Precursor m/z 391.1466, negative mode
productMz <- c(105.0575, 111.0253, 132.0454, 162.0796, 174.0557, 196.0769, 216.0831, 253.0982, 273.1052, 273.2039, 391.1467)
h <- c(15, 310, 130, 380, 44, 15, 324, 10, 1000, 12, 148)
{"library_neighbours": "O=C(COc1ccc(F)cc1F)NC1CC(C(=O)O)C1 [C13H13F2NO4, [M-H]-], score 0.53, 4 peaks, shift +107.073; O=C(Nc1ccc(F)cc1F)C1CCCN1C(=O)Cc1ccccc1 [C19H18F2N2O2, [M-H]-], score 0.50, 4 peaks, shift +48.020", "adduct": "[M-H]-", "formula": "C23H21FN2O3", "smiles": "O=C(Cc1ccccc1)NCC(=O)Nc1cccc(COc2cccc(F)c2)c1", "instrument": "Bruker timsTOF Pro 2", "collision_energy": "20/40/60 eV combined", "ccs": "205.5"}
